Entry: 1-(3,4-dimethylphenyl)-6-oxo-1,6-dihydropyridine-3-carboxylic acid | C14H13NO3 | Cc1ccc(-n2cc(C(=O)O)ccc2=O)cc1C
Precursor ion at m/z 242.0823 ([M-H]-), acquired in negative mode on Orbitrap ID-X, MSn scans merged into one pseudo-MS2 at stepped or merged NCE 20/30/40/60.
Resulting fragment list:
- >30%: 170.0969 [C12H12N-]
- 5-30%: 168.0815 [C12H10N-]	169.0894 [C12H11N-]	198.0917 [C13H12NO-]
- <5%: 144.0816	155.0738 [C11H9N-]	196.0762 [C13H10NO-]	242.0814 [C14H12NO3-]
